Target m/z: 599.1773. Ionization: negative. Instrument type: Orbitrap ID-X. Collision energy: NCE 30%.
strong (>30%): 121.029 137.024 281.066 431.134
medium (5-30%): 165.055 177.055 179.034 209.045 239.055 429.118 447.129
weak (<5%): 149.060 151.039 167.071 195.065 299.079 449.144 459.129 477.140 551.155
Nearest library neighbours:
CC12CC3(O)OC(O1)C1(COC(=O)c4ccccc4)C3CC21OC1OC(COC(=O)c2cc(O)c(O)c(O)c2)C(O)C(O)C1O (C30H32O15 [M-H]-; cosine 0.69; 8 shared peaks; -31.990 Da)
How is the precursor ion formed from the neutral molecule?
[M-H]-
Candidate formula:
C30H32O13
Which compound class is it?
Lipids and lipid-like molecules / Prenol lipids
Metabolite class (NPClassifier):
Terpenoids / Monoterpenoids
List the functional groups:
ester, phenol, alcohol, glycoside, benzene ring
What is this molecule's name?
mudanpioside C
Give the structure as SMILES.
CC12CC3(O)OC(O1)C1(COC(=O)c4ccccc4)C3CC21OC1OC(COC(=O)c2ccc(O)cc2)C(O)C(O)C1O
